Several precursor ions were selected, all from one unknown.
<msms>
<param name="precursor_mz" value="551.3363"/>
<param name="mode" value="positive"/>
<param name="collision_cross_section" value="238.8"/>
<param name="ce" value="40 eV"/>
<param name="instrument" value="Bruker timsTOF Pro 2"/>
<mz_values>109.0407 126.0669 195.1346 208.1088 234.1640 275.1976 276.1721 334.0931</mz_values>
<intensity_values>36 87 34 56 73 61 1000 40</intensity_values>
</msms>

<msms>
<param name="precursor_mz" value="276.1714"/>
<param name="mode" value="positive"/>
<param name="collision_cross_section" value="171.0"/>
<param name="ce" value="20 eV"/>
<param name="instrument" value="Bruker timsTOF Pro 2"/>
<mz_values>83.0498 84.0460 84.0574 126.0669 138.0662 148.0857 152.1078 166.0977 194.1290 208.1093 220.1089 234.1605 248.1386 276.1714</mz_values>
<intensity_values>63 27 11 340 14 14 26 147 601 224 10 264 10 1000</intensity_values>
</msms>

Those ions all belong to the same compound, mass 275.1645 from 551.3363 as [2M+H]+; 275.1641 from 276.1714 as [M+H]+.
Best-fit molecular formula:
C15H21N3O2
Major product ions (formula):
from the [2M+H]+ precursor, 276.1721 C15H22N3O2+, 208.1088 C10H14N3O2+, 126.0669 C5H8N3O+, 109.0407 C5H5N2O+
SMILES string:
O=C1CC(c2noc(C3CCC3)n2)CN1CC1CCC1
